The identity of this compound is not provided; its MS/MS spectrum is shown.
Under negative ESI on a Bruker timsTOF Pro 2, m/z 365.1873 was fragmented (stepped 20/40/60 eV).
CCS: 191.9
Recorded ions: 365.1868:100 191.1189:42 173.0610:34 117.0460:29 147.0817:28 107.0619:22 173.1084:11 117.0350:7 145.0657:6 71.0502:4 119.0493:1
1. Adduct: [M-H]-
2. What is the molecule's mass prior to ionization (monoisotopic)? 366.1943
3. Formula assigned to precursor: C22H25N2O3-
4. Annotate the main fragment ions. 191.1189 C11H15N2O-, 173.0610 C11H9O2-, 147.0817 C10H11O-, 117.0460 C7H5N2-, 107.0619 C6H7N2-
5. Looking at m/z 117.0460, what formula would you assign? C7H5N2-
6. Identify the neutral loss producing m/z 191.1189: C11H10O2
7. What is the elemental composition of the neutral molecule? C22H26N2O3
8. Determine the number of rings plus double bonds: 11
9. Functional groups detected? amide, alcohol, aniline nitrogen, benzene ring, piperidine
10. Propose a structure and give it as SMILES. O=C(CC1CCOc2ccccc21)Nc1ccccc1N1CCC(O)CC1
